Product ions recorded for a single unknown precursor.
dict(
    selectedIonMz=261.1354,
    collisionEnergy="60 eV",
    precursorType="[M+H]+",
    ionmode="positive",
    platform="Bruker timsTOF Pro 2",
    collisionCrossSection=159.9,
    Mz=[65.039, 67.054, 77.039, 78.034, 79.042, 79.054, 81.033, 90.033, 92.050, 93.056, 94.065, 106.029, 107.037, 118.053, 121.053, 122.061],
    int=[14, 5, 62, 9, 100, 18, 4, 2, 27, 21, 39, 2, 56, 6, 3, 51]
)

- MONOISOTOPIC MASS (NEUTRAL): 260.1273
- Key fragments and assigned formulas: 122.061 C7H8NO+; 79.042 C5H5N+; 77.039 C6H5+
- Can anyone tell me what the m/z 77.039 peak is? C6H5+
- Empirical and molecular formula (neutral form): C13H16N4O2
- Which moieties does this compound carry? methoxy; aniline nitrogen; pyridine; pyrimidine
- Which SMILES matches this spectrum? CCOc1cc(NCc2cccc(OC)n2)ncn1
